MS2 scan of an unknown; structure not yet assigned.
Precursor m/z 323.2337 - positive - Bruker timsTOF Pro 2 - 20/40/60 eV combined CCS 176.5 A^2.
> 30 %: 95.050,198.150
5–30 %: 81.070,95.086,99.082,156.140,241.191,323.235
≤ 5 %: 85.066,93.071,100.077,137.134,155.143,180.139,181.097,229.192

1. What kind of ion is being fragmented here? [M+H]+
2. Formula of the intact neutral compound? C18H30N2O3
3. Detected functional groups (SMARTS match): urea; furan
4. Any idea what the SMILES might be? Cc1ccc(CN(C)C(=O)NCC2CCCOC2C(C)(C)C)o1
